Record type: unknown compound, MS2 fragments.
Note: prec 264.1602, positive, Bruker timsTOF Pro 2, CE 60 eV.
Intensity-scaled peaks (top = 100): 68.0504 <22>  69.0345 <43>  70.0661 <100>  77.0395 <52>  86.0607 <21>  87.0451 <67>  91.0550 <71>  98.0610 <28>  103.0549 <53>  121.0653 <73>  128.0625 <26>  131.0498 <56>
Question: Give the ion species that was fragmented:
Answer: [M+H]+
Question: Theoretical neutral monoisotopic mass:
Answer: 263.1521
Question: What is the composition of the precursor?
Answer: C15H22NO3+
Question: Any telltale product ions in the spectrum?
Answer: 91.0550 = benzyl/tropylium; 77.0395 = phenyl; 70.0661 = pyrrolinium (proline/pyrrolidine immonium)
Question: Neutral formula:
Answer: C15H21NO3
Question: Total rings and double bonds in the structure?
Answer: 6
Question: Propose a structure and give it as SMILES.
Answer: C(=O)(O)CCCN1CCC(c2ccc(OC)cc2)C1
